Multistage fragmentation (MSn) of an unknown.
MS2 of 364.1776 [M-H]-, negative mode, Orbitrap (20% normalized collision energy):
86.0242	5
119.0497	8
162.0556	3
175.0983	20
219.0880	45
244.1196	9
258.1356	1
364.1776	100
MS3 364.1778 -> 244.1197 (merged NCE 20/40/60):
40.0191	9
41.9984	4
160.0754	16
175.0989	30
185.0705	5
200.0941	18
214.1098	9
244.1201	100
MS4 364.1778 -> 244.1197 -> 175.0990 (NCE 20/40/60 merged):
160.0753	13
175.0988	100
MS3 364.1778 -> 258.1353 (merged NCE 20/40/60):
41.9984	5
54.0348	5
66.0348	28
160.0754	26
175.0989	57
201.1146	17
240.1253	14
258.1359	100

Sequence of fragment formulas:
C20H22N5O2- -(C8H8O)-> C12H14N5O- -(C3H3NO)-> C9H11N4-
C20H22N5O2- -(C7H6O)-> C13H16N5O-
Formula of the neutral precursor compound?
C20H23N5O2
SMILES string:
Cc1nn(C)c(C)c1-c1cc(C(=O)N2CCOC(c3ccccc3)C2)[nH]n1
